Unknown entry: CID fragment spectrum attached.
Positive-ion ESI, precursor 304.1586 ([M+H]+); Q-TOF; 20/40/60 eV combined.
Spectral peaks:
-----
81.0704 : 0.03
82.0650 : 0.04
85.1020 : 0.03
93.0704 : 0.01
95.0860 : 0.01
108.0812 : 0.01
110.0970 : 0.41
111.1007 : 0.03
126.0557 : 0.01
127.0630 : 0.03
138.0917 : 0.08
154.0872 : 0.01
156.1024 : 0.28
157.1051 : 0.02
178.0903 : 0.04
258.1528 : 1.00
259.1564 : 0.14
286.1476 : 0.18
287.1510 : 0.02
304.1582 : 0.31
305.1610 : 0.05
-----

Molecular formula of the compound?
C14H25NO4S
Which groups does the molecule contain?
carboxylic acid; sulfonamide; pyrrolidine
Enter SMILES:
C(CC(C)(C)C)S(=O)(=O)N1CCC2(C(=O)O)CCCC12
Molecule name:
rac-(3aR,6aS)-1-(3,3-dimethylbutanesulfonyl)-octahydrocyclopenta[b]pyrrole-3a-carboxylic acid
